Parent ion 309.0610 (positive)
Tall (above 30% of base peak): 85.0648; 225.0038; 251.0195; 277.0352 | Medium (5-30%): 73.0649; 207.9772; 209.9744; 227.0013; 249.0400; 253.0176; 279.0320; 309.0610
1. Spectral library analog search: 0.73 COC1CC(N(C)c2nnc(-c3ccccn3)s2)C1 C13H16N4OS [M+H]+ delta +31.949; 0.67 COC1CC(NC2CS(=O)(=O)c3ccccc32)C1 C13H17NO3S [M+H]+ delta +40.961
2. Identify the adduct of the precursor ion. [M+H]+
3. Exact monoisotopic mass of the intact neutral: 308.0539
4. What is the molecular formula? C12H12ClF3N2O2
5. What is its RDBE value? 6
6. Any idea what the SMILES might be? c1(C(=O)NC2CC2(C)OC)ncc(C(F)(F)F)cc1Cl
7. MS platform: Bruker timsTOF Pro 2
8. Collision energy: 20 eV
9. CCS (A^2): 160.2
